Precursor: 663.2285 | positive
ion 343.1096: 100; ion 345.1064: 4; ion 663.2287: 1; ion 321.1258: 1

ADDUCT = [2M+Na]+
FORMULA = C16H20N2O3S
INSTRUMENT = Bruker timsTOF Pro 2
COLLISION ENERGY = 20 eV
CCS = 239.5
